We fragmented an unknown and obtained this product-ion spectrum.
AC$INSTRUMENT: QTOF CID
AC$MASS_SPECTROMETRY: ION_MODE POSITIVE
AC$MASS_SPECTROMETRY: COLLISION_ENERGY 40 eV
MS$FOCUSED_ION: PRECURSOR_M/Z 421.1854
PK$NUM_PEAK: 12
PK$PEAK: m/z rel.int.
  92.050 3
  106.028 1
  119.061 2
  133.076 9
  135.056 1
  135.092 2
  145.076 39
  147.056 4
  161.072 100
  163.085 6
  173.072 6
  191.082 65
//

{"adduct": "[M+H]+", "formula": "C21H23F3N4O2", "smiles": "O=C(c1cccnc1N1CCOCC1)N1CCN(c2cccc(C(F)(F)F)c2)CC1"}
